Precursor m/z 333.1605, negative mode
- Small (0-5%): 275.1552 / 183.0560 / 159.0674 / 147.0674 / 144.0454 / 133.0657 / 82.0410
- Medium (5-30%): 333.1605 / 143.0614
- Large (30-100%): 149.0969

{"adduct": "[M-H]-", "neutral_mass": "334.1681", "formula": "C21H22N2O2", "smiles": "Cc1ccc(C(C)C)c(OCC(=O)Nc2cccc3ncccc23)c1", "instrument": "Orbitrap ID-X, MSn scans merged into one pseudo-MS2", "collision_energy": "stepped or merged NCE 20/30/40/45/60"}
